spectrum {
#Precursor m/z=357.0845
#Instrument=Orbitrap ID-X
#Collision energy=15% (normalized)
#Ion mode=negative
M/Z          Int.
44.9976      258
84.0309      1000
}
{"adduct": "[M+Cl]-", "neutral_mass": "322.1154", "candidate_formulas": "C14H13F3N6 (-0.9 ppm), C15H21ClF2O3 (+1.1 ppm), C10H22Cl2F2N4O (+3.8 ppm); 30 CHNOPSFCl formulas within 5 ppm", "formula": "C14H13F3N6", "precursor_ion": "C14H13ClF3N6-", "smiles": "CN(CCc1ccncc1)c1ccc2nnc(C(F)(F)F)n2n1", "name": "N-methyl-N-[2-(pyridin-4-yl)ethyl]-3-(trifluoromethyl)-[1,2,4]triazolo[4,3-b]pyridazin-6-amine"}
